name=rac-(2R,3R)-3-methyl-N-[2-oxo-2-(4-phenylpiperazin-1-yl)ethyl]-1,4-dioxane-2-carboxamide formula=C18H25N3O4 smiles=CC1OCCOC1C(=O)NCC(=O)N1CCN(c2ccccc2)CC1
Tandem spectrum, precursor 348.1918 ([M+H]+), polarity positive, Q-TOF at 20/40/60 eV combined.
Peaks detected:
major (> 30 %)	163.1238 [C10H15N2+]; 348.1925 [C18H26N3O4+]
moderate (5–30 %)	101.0604 [C5H9O2+]; 120.0815 [C8H10N+]; 158.0820 [C7H12NO3+]; 186.0769 [C8H12NO4+]; 220.1454 [C12H18N3O+]
minor (≤ 5 %)	118.0659 [C8H8N+]; 161.1079 [C10H13N2+]; 320.1974 [C17H26N3O3+]
